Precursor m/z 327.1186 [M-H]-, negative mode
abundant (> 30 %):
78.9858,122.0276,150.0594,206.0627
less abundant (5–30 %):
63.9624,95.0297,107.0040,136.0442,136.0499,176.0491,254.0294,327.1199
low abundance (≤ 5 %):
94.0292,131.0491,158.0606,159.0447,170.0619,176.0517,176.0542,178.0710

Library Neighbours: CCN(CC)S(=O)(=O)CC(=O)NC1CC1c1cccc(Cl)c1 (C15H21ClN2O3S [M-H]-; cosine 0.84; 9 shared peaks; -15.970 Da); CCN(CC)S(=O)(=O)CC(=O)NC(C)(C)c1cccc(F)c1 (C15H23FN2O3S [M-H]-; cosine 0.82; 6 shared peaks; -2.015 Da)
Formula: C15H21FN2O3S
Smiles: CCN(CC)S(=O)(=O)CC(=O)NC1CC1c1ccccc1F
Instrument: Bruker timsTOF Pro 2
Collision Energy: stepped 20/40/60 eV
Ccs: 177.0
